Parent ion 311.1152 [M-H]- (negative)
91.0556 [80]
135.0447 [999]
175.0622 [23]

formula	C16H16N4O3
fragments	135.0447 C8H7O2-, 91.0556 C7H7-
groups	ester, benzene ring, pyrimidine
smiles	Cc1ccccc1C(=O)OCCc1c(C)[nH]c2ncnn2c1=O
instrument	Bruker timsTOF Pro 2
collision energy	20 eV
ccs	247.9
